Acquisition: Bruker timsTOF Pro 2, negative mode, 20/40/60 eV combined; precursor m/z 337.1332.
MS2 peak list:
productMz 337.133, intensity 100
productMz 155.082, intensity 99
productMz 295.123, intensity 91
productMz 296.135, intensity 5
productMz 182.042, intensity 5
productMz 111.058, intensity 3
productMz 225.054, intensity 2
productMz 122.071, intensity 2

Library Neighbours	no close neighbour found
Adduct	[M-H]-
Candidate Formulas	C15H22N4O3S (-2.3 ppm), C10H20ClFN8O2 (+6.8 ppm), C9H20FN8O3P (+7.3 ppm), C10H22N6O5S (+9.6 ppm); 55 CHNOPSFCl formulas within 10 ppm
Formula	C15H22N4O3S
Fragments	295.123 C13H19N4O2S-; 155.082 C7H11N2O2-; 111.058 C5H7N2O-
Smiles	CCCC1(C)NC(=O)N(Cc2csc(N(CC)C(C)=O)n2)C1=O
